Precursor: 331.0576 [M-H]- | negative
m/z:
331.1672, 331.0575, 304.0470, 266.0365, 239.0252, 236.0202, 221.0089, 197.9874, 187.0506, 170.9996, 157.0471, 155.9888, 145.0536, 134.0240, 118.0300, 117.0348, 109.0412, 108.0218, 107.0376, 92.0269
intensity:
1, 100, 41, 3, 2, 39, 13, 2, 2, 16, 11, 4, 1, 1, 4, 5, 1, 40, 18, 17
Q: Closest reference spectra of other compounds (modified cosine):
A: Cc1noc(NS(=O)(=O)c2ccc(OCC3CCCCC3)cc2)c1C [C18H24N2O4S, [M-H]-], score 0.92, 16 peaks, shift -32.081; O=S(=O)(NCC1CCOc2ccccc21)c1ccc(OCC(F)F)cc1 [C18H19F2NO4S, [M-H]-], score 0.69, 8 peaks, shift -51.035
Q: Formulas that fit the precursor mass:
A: C13H14F2N2O4S (+1.9 ppm), C13H14F6OS (-6.3 ppm), C11H20Cl2FN2O2P (+7.6 ppm); 96 CHNOPSFCl formulas within 10 ppm
Q: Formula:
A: C13H14F2N2O4S
Q: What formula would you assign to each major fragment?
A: 236.0202 C8H8F2NO3S-, 221.0089 C8H7F2O3S-, 157.0471 C8H7F2O-, 155.9888 C6H4O3S-, 117.0348 C8H5O-, 92.0269 C6H4O-
Q: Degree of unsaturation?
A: 7
Q: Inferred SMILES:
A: Cc1noc(NS(=O)(=O)c2ccc(OCC(F)F)cc2)c1C
Q: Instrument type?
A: Bruker timsTOF Pro 2
Q: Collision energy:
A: stepped 20/40/60 eV
Q: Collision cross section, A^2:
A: 176.2
